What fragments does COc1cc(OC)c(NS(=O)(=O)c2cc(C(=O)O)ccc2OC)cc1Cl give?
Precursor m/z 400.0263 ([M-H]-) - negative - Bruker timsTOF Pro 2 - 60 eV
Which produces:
155.986	100
121.030	36	C7H5O2-
171.009	15
105.034	7	C7H5O-
77.040	5	C6H5-
76.032	3	C6H4-
Collision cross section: 182.0
